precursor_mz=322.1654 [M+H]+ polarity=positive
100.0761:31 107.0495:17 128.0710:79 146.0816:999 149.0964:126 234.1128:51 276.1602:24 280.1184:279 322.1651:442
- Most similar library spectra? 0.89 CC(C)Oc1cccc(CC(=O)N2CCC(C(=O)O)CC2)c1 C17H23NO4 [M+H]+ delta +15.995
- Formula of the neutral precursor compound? C17H23NO5
- Annotate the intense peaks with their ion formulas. 280.1184 C14H18NO5+, 234.1128 C13H16NO3+, 149.0964 C10H13O+, 146.0816 C6H12NO3+, 128.0710 C6H10NO2+
- Inferred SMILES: CC(C)Oc1cccc(CC(=O)N2CCCC(O)(C(=O)O)C2)c1
- MS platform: Bruker timsTOF Pro 2
- Which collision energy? 20 eV
- CCS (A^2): 181.5
